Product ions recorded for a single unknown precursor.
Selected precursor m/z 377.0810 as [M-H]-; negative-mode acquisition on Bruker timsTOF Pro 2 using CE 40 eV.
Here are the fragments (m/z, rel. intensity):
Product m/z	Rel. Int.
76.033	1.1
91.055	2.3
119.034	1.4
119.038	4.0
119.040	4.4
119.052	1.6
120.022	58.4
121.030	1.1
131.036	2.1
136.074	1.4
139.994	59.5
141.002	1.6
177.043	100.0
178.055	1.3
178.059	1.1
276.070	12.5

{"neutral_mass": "378.0886", "precursor_ion": "C17H17N2O6S-", "fragments": "177.043 C9H7NO3-; 139.994 C6H4O2S-; 120.022 C7H4O2-", "formula": "C17H18N2O6S", "rdbe": "10", "groups": "ester, amide, methoxy, aniline nitrogen, sulfonamide, benzene ring", "smiles": "COc1ccccc1N(C)S(=O)(=O)c1ccc(C(=O)OCC(N)=O)cc1", "name": "carbamoylmethyl 4-[(2-methoxyphenyl)(methyl)sulfamoyl]benzoate"}
